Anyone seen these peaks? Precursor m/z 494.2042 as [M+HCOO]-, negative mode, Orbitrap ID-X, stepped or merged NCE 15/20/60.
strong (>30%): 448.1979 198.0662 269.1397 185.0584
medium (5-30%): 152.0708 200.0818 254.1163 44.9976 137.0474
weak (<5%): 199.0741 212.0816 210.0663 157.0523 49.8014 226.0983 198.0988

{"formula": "C24H27N5O4", "smiles": "O(C)c1ccc(-c2ccc(N3CCN(C(=O)Nc4cc(OC)cc(OC)c4)CC3)nn2)cc1"}
